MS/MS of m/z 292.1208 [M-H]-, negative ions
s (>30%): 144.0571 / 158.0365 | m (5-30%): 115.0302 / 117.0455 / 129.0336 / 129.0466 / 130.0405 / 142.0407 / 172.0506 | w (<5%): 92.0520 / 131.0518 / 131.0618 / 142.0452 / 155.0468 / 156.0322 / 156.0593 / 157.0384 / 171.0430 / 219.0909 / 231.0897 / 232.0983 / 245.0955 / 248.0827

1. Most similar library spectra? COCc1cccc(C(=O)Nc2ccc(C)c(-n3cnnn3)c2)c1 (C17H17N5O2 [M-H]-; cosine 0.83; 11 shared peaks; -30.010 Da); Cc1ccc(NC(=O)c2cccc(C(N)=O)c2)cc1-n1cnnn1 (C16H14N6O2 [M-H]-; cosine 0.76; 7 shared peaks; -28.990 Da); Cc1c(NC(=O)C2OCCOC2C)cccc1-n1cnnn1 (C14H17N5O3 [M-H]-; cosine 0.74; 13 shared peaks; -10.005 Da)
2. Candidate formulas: C8H17ClFN9 (+0.4 ppm), C16H15N5O (+1.4 ppm), C13H16FN5O2 (-2.5 ppm); 21 CHNOPSFCl formulas within 10 ppm
3. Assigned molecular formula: C16H15N5O
4. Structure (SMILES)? Cc1cccc(C(=O)Nc2cccc(-n3cnnn3)c2C)c1
5. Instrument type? Bruker timsTOF Pro 2
6. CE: 60 eV
7. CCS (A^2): 172.8
